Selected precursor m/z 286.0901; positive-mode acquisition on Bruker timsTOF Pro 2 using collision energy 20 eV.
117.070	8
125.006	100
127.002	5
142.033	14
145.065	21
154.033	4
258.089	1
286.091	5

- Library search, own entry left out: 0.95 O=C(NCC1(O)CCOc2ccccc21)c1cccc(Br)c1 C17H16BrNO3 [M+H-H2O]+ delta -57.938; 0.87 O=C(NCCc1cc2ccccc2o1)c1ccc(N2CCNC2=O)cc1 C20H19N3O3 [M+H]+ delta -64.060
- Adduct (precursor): [M+H-H2O]+
- Which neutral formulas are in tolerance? C16H17NO3S (+1.6 ppm), C10H20Cl2FN3O2 (+5.7 ppm), C9H14FN7O2S (+6.7 ppm), C8H13F4N5O3 (-6.8 ppm), C13H21NO3S2 (-9.6 ppm); 45 CHNOPSFCl formulas within 10 ppm
- Formula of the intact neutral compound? C16H17NO3S
- Identify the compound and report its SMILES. c1ccccc1CC(CNC(=O)c1sccc1C)C(=O)O
